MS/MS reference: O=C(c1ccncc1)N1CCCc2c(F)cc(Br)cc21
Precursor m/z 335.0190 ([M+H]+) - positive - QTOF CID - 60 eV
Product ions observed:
#Mass	Height
78.0338	7
79.0416	100
80.0492	20
148.0561	14
173.0636	2
199.0675	14
228.0699	2
251.9820	3
CCS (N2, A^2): 167.7
